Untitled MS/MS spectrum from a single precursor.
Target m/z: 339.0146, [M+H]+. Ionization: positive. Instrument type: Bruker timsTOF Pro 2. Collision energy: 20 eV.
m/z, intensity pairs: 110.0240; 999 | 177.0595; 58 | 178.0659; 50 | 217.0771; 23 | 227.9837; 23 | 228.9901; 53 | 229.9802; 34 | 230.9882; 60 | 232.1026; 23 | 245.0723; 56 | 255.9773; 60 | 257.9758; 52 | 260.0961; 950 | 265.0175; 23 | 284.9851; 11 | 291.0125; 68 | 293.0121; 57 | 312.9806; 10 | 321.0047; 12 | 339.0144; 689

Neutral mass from [M+H]+: 339.0146 - 1.0073 = 338.0073 Da.
Allowing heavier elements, C14H12BrFN2O2 fits at +2.1 ppm (RDBE 9).
Identify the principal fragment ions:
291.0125 C13H12BrN2O+, loss of CHFO
260.0961 C14H13FN2O2+, loss of a bromine radical (Br)
255.9773 C10H8BrFNO+, loss of C4H5NO
245.0723 C13H10FN2O2+, loss of CH3Br
228.9901 C9H9BrFN+, loss of C5H4NO2
178.0659 C10H9FNO+, loss of C4H4BrNO
177.0595 C10H8FNO+, loss of C4H5BrNO
110.0240 C5H4NO2+, loss of C9H9BrFN
Bond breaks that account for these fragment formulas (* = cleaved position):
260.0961 *c1cc(F)c2c(c1)CCCN2C(=O)c1cc(C)on1
255.9773 *C(=O)N1CCCc2cc(Br)cc(F)c21
245.0723 *c1cc(F)c2c(c1)CCCN2C(=O)c1cc(*)on1
228.9901 *N1CCCc2cc(Br)cc(F)c21
The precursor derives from 6-bromo-8-fluoro-1-(5-methyl-1,2-oxazole-3-carbonyl)-1,2,3,4-tetrahydroquinoline (C14H12BrFN2O2), SMILES Cc1cc(C(=O)N2CCCc3cc(Br)cc(F)c32)no1.
